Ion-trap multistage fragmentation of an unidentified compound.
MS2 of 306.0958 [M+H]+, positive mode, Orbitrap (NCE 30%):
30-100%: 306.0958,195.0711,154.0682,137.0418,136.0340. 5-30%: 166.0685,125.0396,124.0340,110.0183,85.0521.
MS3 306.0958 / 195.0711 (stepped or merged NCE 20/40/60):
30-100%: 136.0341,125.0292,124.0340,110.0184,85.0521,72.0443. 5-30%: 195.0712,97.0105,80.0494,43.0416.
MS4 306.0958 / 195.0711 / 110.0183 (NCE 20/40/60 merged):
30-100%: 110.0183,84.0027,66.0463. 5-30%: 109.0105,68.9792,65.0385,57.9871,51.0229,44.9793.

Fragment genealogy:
C16H17FNO2S+, minus C6H4FO gives C10H13NOS+, minus C4H7NO gives C6H6S+
What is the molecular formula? C16H16FNO2S
What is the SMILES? O=C(COc1ccc(F)cc1)N1CCC(c2ccsc2)C1
